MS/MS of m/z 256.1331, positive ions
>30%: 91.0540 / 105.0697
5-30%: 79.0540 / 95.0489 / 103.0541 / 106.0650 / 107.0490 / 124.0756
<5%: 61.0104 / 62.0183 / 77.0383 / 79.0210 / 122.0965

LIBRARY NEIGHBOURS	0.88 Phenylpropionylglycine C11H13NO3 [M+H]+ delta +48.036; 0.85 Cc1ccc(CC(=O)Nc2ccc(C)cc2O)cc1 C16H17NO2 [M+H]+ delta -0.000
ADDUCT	[M+H]+
NEUTRAL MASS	255.1259
FORMULA	C16H17NO2
SMILES	Cc1ccc(O)c(NC(=O)CCc2ccccc2)c1
INSTRUMENT	Orbitrap ID-X
COLLISION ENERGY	NCE 60
